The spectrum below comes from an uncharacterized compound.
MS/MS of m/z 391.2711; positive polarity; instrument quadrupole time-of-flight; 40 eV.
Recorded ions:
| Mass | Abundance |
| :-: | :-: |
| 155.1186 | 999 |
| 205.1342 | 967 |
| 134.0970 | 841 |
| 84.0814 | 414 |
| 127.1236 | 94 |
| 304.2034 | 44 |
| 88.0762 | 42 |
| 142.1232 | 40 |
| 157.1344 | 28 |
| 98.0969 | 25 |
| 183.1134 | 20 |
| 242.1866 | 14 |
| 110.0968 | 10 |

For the [M+H]+ case the neutral comes to 391.2711 - 1.0073 = 390.2638 Da.
There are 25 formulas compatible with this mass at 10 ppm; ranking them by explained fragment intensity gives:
C21H34N4O3 +1.9 ppm, 100%
C26H34N2O -8.4 ppm, 98%
C17H30N10O +8.8 ppm, 98%
C15H35N8O2P +4.5 ppm, 73%
C14H31FN10O2 +5.8 ppm, 73%
m/z 183.1134 fits C21H34N4O3 (as C9H15N2O2+) and rules out C26H34N2O.
Formula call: C21H34N4O3 | +1.9 ppm | RDBE 7
What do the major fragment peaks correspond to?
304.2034 C17H26N3O2+, loss of morpholine (C4H9NO)
205.1342 C12H17N2O+, loss of C9H18N2O2
155.1186 C8H15N2O+, loss of C13H20N2O2
142.1232 C8H16NO+, loss of C13H19N3O2
134.0970 C9H12N+, loss of C12H23N3O3
127.1236 C7H15N2+, loss of C14H20N2O3
88.0762 C4H10NO+, loss of C17H25N3O2
84.0814 C5H10N+, loss of C16H25N3O3
Annotation: Cc1cccc(NC(=O)CN(C)CC(=O)NCC(C)(C)N2CCOCC2)c1C, C21H34N4O3
